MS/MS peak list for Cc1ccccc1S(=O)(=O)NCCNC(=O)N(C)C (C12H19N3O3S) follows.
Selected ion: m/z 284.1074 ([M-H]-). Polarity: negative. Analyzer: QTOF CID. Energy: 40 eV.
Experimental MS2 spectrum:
below 5%: m/z 79.9796 [H2NO2S-], 155.0166 [C7H7O2S-]
5-30%: m/z 78.9731 [HNO2S-]
above 30% of base peak: m/z 170.0282 [C7H8NO2S-], 106.0656
CCS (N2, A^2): 170.0
